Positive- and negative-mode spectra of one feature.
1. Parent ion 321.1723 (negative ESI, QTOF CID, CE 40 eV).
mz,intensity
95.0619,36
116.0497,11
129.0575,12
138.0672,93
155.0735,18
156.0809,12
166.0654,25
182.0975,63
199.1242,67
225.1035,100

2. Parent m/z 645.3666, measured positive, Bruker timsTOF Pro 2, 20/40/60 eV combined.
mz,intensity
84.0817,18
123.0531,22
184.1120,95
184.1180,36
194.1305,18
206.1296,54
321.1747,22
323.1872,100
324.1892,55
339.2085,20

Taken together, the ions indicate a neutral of 322.1796 from 321.1723 as [M-H]-; 322.1797 from 645.3666 as [2M+H]+.
Molecular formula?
C19H22N4O
Assign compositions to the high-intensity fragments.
from the [2M+H]+ precursor, 323.1872 C19H23N4O+; 206.1296 C11H16N3O+; 194.1305 C10H16N3O+; 184.1120 C13H14N+; 84.0817 C5H10N+
Structure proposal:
n1[nH]c(C(=O)N2CCCCC2c2cc3ccccc3[nH]2)cc1CC
